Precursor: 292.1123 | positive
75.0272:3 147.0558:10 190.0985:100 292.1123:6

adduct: [M+H]+
candidate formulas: C14H17N3O2S (+3.0 ppm), C13H22ClNO2S (-3.3 ppm), C9H17F4N3OS (+7.5 ppm), C7H20ClFN5O2P (+7.9 ppm); 35 CHNOPSFCl formulas within 10 ppm
formula: C14H17N3O2S
groups: amide; thioether; benzene ring; pyrimidine
smiles: CSC(C)C(=O)N(C)Cc1nc2ccccc2c(=O)[nH]1
instrument: Bruker timsTOF Pro 2
collision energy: 20 eV
ccs: 166.2
